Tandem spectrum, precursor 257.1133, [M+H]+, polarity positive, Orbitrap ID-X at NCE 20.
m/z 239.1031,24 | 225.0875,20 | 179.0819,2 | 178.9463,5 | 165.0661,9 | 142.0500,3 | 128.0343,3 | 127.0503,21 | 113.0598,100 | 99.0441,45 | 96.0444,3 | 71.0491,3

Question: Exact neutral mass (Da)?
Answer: 256.1059
Question: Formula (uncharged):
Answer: C11H16N2O5
Question: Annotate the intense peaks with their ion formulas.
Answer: 239.1031 C11H15N2O4+; 225.0875 C10H13N2O4+; 165.0661 C8H9N2O2+; 128.0343 C5H6NO3+; 127.0503 C5H7N2O2+; 113.0598 C6H9O2+; 99.0441 C5H7O2+; 71.0491 C4H7O+
Question: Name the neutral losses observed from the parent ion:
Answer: H2O (water) to 239.1031; CH4O (methanol) to 225.0875
Question: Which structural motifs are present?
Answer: carboxylic acid; amide; methoxy
Question: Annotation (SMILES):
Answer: COCC(C)(CC(=O)O)NC(=O)c1cc(C)on1
